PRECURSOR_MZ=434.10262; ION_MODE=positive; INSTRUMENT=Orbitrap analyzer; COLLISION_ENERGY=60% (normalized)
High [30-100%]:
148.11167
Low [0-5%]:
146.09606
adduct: [M+H]+
formula: C20H23N3O2S3
smiles: Cc1csc(-c2csc(S(=O)(=O)N3CCN(c4cccc(C)c4C)CC3)c2)n1
name: 1-(2,3-DIMETHYLPHENYL)-4-{[4-(4-METHYL-1,3-THIAZOL-2-YL)THIOPHEN-2-YL]SULFONYL}PIPERAZINE
